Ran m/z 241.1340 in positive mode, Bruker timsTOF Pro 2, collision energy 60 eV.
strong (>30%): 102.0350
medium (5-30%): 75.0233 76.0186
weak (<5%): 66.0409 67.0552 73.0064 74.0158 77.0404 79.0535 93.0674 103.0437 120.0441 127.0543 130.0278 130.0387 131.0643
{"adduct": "[M+H]+", "formula": "C15H16N2O", "groups": "amide; nitrile; benzene ring", "smiles": "N#Cc1cccc(C(=O)NC(C2CC2)C2CC2)c1"}
